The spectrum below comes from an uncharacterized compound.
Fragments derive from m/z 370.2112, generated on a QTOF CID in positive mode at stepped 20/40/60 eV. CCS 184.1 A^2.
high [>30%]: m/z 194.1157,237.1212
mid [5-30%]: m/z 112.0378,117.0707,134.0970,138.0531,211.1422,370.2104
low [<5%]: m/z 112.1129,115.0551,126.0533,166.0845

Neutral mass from [M+H]+: 370.2112 - 1.0073 = 369.2039 Da.
44 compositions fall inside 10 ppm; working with C19H26F3N3O (+3.1 ppm; RDBE 7).
Breaking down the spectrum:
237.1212 C10H16F3N2O+, loss of C9H11N
211.1422 C9H18F3N2+, loss of C10H9NO
194.1157 C9H15F3N+, loss of C10H12N2O
138.0531 C5H7F3N+, loss of C14H20N2O
112.0378 C3H5F3N+, loss of C16H22N2O
Assign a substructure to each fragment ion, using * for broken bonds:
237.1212 *C(=O)NCCC1CCN(CC(F)(F)F)CC1
211.1422 *NCCC1CCN(CC(F)(F)F)CC1
194.1157 *CCC1CCN(CC(F)(F)F)CC1
What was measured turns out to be O=C(NCCC1CCN(CC(F)(F)F)CC1)NC1Cc2ccccc2C1, i.e. C19H26F3N3O.
